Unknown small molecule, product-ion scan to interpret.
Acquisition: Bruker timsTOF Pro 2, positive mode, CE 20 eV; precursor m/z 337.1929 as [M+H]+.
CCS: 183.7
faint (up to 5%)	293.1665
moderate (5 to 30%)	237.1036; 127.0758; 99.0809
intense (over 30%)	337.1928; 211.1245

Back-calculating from [M+H]+, 337.1929 - 1.0073 yields a neutral mass of 336.1856 Da.
33 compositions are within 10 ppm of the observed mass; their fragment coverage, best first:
C20H29ClO2 0.0 ppm, 100%
C19H29O3P +0.6 ppm, 100%
C18H25FN2O3 +2.1 ppm, 100%
Same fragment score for C18H25FN2O3 and C20H29ClO2; reported formula C18H25FN2O3 (error +2.1 ppm, RDBE 7).
Diagnostic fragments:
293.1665 C16H22FN2O2+, loss of C2H4O
237.1036 C12H14FN2O2+, loss of C6H12O
211.1245 C11H16FN2O+, loss of C7H10O2
127.0758 C7H11O2+, loss of C11H15FN2O
99.0809 C6H11O+, loss of C12H15FN2O2
On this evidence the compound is 1-(4-fluoro-3-methoxyphenyl)-4-(2-methyloxane-3-carbonyl)piperazine (C18H25FN2O3), SMILES COc1cc(N2CCN(C(=O)C3CCCOC3C)CC2)ccc1F.
